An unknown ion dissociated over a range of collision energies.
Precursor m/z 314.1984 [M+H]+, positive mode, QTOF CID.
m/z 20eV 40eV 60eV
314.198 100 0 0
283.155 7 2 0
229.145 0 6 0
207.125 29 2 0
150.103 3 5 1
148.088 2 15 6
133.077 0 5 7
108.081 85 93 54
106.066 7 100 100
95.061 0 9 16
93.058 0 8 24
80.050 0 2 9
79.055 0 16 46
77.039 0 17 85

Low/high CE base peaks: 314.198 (C17H24N5O+) / 106.066 (C7H8N+).
{"fragments": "207.125 C10H15N4O+, 148.088 C8H10N3+, 108.081 C7H10N+, 106.066 C7H8N+, 95.061 C5H7N2+, 93.058 C6H7N+, 77.039 C6H5+", "formula": "C17H23N5O", "smiles": "CNC(=O)C1CN(Cc2cncc(C)c2)CC1c1cnn(C)c1"}
